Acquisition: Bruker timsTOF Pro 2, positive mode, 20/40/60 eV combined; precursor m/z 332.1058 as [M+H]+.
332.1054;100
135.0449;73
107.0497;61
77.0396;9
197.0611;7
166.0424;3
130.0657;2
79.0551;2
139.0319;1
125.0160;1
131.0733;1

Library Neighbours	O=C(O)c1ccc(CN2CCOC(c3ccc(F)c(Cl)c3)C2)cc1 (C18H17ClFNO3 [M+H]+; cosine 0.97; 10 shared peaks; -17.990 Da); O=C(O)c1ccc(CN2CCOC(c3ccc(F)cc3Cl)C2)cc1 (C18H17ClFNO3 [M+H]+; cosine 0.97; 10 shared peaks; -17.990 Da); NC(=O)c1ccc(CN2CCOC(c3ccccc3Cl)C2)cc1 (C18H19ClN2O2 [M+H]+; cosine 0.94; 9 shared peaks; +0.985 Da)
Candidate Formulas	C14H19F2N3S2 (-1.0 ppm), C18H18ClNO3 (+3.0 ppm), C14H14FN7S (-9.1 ppm); 68 CHNOPSFCl formulas within 10 ppm
Formula	C18H18ClNO3
Smiles	O=C(O)c1ccc(CN2CCOC(c3ccc(Cl)cc3)C2)cc1
